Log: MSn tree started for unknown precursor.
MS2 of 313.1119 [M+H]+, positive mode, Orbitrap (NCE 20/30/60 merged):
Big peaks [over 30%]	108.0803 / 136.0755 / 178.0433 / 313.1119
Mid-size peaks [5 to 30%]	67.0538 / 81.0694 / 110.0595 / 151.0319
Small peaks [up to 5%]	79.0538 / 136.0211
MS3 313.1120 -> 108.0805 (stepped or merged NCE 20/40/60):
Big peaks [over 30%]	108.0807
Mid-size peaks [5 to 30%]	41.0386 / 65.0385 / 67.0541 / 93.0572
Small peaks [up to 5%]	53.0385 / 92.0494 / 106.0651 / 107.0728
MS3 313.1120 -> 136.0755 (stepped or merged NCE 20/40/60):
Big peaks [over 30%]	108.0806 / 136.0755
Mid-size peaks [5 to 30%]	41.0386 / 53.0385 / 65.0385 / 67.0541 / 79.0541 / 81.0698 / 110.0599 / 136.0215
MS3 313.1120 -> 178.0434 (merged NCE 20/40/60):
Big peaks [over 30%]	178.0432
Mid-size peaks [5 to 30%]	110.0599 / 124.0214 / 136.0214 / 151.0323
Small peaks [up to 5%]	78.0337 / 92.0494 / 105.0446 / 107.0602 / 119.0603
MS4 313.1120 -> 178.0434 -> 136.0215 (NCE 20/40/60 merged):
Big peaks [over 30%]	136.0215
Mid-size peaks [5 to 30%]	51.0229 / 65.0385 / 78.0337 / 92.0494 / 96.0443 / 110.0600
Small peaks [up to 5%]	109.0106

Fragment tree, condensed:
C16H17N4OS+ -(C9H7N3OS)-> C7H10N+
C16H17N4OS+ -(C8H7N3S)-> C8H10NO+
C16H17N4OS+ -(C8H9NO)-> C8H8N3S+ -(CH2N2)-> C7H6NS+
1. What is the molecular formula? C16H16N4OS
2. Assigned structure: Cc1ccc(C)n1CC(=O)Nc1nc(-c2ccccn2)cs1
